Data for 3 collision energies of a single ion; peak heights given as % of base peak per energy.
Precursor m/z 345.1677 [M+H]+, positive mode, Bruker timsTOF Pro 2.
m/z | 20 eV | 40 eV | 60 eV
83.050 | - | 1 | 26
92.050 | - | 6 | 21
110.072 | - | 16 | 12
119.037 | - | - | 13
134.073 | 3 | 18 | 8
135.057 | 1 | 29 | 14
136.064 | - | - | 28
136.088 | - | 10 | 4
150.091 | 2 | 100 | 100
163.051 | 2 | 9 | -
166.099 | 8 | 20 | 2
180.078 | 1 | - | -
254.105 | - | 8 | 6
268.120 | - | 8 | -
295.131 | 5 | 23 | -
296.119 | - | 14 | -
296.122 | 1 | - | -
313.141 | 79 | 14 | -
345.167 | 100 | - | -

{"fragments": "313.141 C15H17N6O2+, 296.119 C15H14N5O2+, 166.099 C8H12N3O+, 136.088 C7H10N3+, 135.057 C7H7N2O+, 134.073 C7H8N3+, 110.072 C5H8N3+, 92.050 C6H6N+", "formula": "C16H20N6O3", "smiles": "COCc1nc2n(n1)CCCC2NC(=O)c1cc(C)c(C(N)=O)cn1"}
